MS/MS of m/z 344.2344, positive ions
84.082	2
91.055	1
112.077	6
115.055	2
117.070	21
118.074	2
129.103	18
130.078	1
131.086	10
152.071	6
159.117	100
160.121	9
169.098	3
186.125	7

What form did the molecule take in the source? [M+H]+
Neutral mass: 343.2260
State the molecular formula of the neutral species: C20H29N3O2
Determine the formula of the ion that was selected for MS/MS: C20H30N3O2+
Write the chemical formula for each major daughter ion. 186.125 C8H16N3O2+, 159.117 C12H15+, 131.086 C10H11+, 129.103 C6H13N2O+, 117.070 C9H9+
What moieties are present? amide, secondary amine, benzene ring, piperidine
Structure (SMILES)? CC(NCC(=O)N1CCCC(C(N)=O)C1)c1ccc2c(c1)CCCC2
MS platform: Bruker timsTOF Pro 2
Which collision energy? 40 eV
Collision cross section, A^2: 189.9
